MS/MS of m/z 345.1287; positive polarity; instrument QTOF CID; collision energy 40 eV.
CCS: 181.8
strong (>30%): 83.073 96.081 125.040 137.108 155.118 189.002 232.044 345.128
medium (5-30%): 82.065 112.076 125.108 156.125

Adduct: [M+H]+
Formula: C15H21FN2O4S
Name: 4-(4-fluoro-3-methoxybenzenesulfonyl)-6-methyl-octahydro-2H-pyrido[4,3-b][1,4]oxazine
Smiles: COc1cc(S(=O)(=O)N2CCOC3CCN(C)CC32)ccc1F
